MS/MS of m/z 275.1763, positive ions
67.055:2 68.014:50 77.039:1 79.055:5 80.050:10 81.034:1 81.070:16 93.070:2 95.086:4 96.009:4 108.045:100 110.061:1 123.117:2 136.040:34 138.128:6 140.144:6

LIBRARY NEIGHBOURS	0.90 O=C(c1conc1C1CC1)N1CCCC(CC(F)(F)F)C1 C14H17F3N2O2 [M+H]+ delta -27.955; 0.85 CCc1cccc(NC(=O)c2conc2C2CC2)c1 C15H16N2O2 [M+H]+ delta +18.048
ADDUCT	[M+H]+
CANDIDATE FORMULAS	C13H23FN2O3 (-0.9 ppm), C16H22N2O2 (+3.3 ppm), C15H27ClO2 (-3.4 ppm), C11H23ClN6 (+6.4 ppm); 10 CHNOPSFCl formulas within 10 ppm
FORMULA	C16H22N2O2
GROUPS	amide; piperidine
SMILES	O=C(c1conc1C1CC1)N1CCCC2(CCCC2)C1
NAME	7-(3-cyclopropyl-1,2-oxazole-4-carbonyl)-7-azaspiro[4.5]decane
INSTRUMENT	Bruker timsTOF Pro 2
COLLISION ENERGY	40 eV
